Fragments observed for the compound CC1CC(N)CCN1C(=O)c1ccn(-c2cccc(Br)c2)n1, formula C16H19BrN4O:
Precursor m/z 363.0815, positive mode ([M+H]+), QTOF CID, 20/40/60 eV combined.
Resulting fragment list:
strong (>30%): 142.053 [C9H6N2+] 248.967 [C10H6BrN2O+] 363.082 [C16H20BrN4O+]
medium (5-30%): 98.097 [C6H12N+] 115.043 346.054 [C16H17BrN3O+]
weak (<5%): 170.049 [C10H6N2O+] 265.993 [C10H9BrN3O+] 292.007 [C12H11BrN3O+]
CCS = 180.7
